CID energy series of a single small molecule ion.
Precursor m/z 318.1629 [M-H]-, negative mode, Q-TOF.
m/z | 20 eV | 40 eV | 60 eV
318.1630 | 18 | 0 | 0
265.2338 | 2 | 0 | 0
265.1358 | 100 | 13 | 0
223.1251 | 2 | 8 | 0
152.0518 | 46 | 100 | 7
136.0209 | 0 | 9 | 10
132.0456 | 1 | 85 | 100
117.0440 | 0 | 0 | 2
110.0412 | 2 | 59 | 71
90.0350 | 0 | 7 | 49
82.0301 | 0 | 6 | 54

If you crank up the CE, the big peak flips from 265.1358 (C14H18FN2O2-) to 132.0456 (C8H6NO-).
Question: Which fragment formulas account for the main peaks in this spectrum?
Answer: 265.1358 C14H18FN2O2-, 152.0518 C8H7FNO-, 132.0456 C8H6NO-, 110.0412 C6H5FN-, 90.0350 C6H4N-, 82.0301 C4H4NO-
Question: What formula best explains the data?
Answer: C17H22FN3O2
Question: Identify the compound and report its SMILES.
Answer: CC(=O)Nc1ccc(F)c(C(=O)N(CCC#N)CC(C)(C)C)c1
